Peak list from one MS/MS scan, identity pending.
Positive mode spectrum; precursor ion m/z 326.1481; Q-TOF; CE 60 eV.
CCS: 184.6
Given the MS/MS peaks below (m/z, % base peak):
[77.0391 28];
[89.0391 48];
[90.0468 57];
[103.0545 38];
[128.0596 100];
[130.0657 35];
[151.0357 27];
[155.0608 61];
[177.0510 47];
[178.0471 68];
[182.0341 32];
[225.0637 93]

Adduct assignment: [M+H]+. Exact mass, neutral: 325.1402. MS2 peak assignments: 225.0637 C11H8F3N2+; 155.0608 C10H7N2+; 103.0545 C8H7+; 89.0391 C7H5+; 77.0391 C6H5+. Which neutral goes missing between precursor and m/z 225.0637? C5H11NO. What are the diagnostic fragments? 77.0391 = phenyl. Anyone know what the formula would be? C16H18F3N3O. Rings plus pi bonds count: 8. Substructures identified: secondary amine, benzene ring, pyrazole, trifluoromethyl. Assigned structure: FC(F)(F)c1ccn(-c2ccc(CNC3CCOCC3)cc2)n1.
